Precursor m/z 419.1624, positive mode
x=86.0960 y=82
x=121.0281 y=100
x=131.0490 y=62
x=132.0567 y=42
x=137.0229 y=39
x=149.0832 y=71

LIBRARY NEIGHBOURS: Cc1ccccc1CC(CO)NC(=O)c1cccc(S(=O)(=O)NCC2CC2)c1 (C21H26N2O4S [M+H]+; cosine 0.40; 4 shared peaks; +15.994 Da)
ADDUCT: [M+H]+
FORMULA: C21H26N2O5S
PRECURSOR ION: C21H27N2O5S+
SMILES: COc1ccccc1C(CNS(=O)(=O)c1ccc2c(c1)OCO2)N1CCCCC1
INSTRUMENT: Orbitrap ID-X
COLLISION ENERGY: NCE 60
